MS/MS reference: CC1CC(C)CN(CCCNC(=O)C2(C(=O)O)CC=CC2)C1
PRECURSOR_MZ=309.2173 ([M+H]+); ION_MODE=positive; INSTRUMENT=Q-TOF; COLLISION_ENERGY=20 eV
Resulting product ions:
Big peaks	152.108 [C9H14NO+], 265.228 [C16H29N2O+], 309.218 [C17H29N2O3+]
Mid-size peaks	171.186 [C10H23N2+], 196.097 [C10H14NO3+]
CCS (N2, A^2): 172.0
